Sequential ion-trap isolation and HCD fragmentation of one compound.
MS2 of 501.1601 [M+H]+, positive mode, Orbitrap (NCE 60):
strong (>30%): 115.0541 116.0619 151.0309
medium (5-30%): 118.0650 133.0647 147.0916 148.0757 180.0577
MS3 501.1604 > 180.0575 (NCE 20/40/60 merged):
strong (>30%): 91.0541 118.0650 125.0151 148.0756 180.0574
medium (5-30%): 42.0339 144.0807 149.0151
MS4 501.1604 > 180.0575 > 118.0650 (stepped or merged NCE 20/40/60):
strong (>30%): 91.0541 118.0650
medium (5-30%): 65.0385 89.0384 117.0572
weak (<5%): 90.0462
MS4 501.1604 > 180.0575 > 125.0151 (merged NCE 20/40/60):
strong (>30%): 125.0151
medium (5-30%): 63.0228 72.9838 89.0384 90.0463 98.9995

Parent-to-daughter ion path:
C26H30ClN2O4S+ -(C16H19NO4S)-> C10H11ClN+ -(C2H3Cl)-> C8H8N+
C26H30ClN2O4S+ -(C16H19NO4S)-> C10H11ClN+ -(C3H5N)-> C7H6Cl+
Formula: C26H29ClN2O4S
Class: Sulfanilides
Smiles: COc1ccc(S(=O)(=O)N(CCO)c2ccccc2CN(C)CC=Cc2ccc(Cl)cc2)cc1
Name: kn-93
